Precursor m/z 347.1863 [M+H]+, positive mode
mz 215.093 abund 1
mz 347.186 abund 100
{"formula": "C21H22N4O", "groups": "benzene ring; imidazole", "smiles": "CC(CCc1ccccc1)N1CC(O)=C(c2nc3ccccc3[nH]2)C1=N", "instrument": "Orbitrap ID-X", "collision_energy": "NCE 20%"}
